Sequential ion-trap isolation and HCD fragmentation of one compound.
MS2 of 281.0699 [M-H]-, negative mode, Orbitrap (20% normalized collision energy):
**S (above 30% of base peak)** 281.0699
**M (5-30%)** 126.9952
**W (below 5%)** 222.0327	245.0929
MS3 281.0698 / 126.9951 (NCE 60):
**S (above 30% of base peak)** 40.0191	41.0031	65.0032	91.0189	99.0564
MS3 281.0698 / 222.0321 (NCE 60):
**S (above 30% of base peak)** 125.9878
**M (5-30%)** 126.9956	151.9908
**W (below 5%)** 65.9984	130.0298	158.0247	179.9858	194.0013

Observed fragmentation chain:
C13H14ClN2O3-, minus C7H10N2O2 gives C6H4ClO-
C13H14ClN2O3-, minus C2H5NO gives C11H9ClNO2-
Formula	C13H15ClN2O3
Smiles	CNC(=O)C1CCCN1C(=O)c1ccc(O)c(Cl)c1
Name	1-(3-chloro-4-hydroxybenzoyl)-N-methylpyrrolidine-2-carboxamide
